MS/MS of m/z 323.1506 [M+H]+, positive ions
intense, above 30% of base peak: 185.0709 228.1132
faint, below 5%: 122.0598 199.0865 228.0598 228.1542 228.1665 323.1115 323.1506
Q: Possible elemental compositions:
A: C9H20FN8O2P (+0.7 ppm), C18H18N4O2 (+1.1 ppm), C17H23ClN2O2 (-4.6 ppm); 19 CHNOPSFCl formulas within 5 ppm
Q: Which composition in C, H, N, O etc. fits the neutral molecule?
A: C18H18N4O2
Q: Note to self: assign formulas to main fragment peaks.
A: 228.1132 C13H14N3O+, 185.0709 C11H9N2O+
Q: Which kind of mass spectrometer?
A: Orbitrap ID-X
Q: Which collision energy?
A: NCE 20%
